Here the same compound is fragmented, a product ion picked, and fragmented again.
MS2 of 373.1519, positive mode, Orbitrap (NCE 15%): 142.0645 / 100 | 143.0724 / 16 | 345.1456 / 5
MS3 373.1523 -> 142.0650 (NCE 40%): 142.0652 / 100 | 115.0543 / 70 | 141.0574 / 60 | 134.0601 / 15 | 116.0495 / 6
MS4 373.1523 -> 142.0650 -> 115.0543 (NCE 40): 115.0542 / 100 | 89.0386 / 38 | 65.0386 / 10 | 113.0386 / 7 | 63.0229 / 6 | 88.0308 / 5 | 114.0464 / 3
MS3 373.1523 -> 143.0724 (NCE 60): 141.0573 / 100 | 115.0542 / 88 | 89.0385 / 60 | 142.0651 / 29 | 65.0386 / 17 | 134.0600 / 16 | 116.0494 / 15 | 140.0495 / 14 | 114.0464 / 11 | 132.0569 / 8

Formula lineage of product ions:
C19H17N8O+ -(C9H9N7O)-> C10H8N+ -(CHN)-> C9H7+
C19H17N8O+ -(C9H8N7O)-> C10H9N+
{"adduct": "[M+H]+", "formula": "C19H16N8O", "smiles": "c12nc(-c3cnn(CCO)c3)cnc1nnn2Cc1ccc2ncccc2c1"}
